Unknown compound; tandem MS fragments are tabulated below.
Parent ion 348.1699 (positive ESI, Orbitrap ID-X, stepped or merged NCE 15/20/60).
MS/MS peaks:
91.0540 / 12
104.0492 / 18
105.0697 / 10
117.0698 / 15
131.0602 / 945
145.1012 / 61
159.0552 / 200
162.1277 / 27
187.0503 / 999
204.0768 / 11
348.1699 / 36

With [M+H]+ as the ion type, we get M = 348.1699 - 1.0073 = 347.1626.
Mass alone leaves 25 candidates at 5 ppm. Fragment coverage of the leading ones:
C16H22ClN7 +0.3 ppm, 47%
C21H21N3O2 -2.2 ppm, 100%
C14H18FN9O +2.3 ppm, 56%
C12H23FN7O2P -2.5 ppm, 91%
C13H23ClFN7O -3.0 ppm, 50%
Looks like C21H21N3O2 is the answer: fragments fit, -2.2 ppm, RDBE 13.
So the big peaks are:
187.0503 C10H7N2O2+, loss of C11H15N
159.0552 C9H7N2O+, loss of C12H15NO
145.1012 C11H13+, loss of C10H9N3O2
131.0602 C8H7N2+, loss of C13H15NO2
Interpreted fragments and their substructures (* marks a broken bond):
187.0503 *C(=O)Cn1c(=O)cnc2ccccc21
159.0552 *Cn1c(=O)cnc2ccccc21
145.1012 *CC(C)(C)C(*)c1ccccc1
What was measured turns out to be CC1(C)CN(C(=O)Cn2c(=O)cnc3ccccc32)C1c1ccccc1, i.e. C21H21N3O2.
